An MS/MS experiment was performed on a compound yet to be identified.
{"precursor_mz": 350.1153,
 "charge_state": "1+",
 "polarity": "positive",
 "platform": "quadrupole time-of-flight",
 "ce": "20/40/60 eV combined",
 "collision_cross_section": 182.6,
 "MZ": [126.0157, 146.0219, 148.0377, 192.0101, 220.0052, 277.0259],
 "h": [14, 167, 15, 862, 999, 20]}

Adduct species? [M+H]+. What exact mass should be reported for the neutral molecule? 349.1072. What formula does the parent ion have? C14H19F3N3O2S+. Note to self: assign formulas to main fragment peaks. 220.0052 C8H5F3NOS+, 192.0101 C7H5F3NS+, 146.0219 C6H3F3N+. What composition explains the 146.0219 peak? C6H3F3N+. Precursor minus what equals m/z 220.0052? C6H14N2O. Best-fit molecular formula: C14H18F3N3O2S. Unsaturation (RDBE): 6. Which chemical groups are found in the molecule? amide, thioether, pyridine, trifluoromethyl. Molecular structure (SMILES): n1cc(C(F)(F)F)ccc1SCC(=O)NCC(=O)NC(C)(C)C.
